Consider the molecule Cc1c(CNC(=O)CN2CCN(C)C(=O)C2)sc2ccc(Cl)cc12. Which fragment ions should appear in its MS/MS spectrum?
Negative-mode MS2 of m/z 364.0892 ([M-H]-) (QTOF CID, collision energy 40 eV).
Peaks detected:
(125.0350, 3) / (125.0383, 5) / (168.9884, 2) / (170.0927, 11) / (170.0961, 2) / (180.9883, 100) / (252.0267, 6)
